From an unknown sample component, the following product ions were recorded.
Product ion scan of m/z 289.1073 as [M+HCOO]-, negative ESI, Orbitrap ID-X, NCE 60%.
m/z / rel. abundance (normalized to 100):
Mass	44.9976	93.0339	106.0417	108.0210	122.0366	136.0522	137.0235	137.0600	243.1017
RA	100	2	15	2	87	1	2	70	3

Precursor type [M+HCOO]-; M(neutral) = 289.1073 - 44.9982 = 244.1091 Da.
Within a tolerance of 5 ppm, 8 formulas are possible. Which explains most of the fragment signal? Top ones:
C10H17ClN4O 0.0 ppm, 99%
C9H17N4O2P +0.8 ppm, 99%
C13H18F2S -2.6 ppm, 99%
C8H13FN6O2 +2.8 ppm, 99%
C15H16O3 -3.5 ppm, 100%
Result: C15H16O3 (-3.5 ppm, RDBE 8). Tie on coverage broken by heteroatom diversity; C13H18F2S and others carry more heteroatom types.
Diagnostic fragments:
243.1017 C15H15O3-, loss of formic acid from the adduct (CH2O2)
137.0600 C8H9O2-, loss of C8H8O3
122.0366 C7H6O2-, loss of C9H11O3
106.0417 C7H6O-, loss of C9H11O4
Fragmentation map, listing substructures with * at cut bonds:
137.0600 *Cc1cc(O)cc(OC)c1
122.0366 *c1cc(O)cc(OC)c1
106.0417 *Cc1ccccc1O
Classify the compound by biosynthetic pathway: Shikimates and Phenylpropanoids; Stilbenoids; Monomeric stilbenes
The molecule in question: Batatasin IV (C15H16O3), SMILES COc1cc(O)cc(CCc2ccccc2O)c1.
